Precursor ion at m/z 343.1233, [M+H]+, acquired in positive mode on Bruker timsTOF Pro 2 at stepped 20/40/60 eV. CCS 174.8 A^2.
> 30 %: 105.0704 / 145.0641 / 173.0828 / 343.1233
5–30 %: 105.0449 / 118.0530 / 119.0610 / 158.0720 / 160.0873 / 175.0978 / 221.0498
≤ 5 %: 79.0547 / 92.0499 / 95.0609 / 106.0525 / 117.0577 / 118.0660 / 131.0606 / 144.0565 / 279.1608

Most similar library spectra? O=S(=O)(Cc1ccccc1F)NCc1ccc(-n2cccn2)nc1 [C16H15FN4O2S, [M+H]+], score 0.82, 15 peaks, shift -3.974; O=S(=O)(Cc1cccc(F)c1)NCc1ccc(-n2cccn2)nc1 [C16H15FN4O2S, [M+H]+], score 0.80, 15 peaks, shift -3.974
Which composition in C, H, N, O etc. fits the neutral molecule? C17H18N4O2S
Assign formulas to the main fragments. 221.0498 C9H9N4OS+, 175.0978 C9H11N4+, 173.0828 C9H9N4+, 158.0720 C9H8N3+, 105.0704 C8H9+
Groups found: sulfonamide; benzene ring; pyridine; pyrazole
2D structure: Cc1ccccc1CS(=O)(=O)NCc1ccc(-n2cccn2)nc1
Which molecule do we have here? 1-(2-methylphenyl)-N-{[6-(1H-pyrazol-1-yl)pyridin-3-yl]methyl}methanesulfonamide
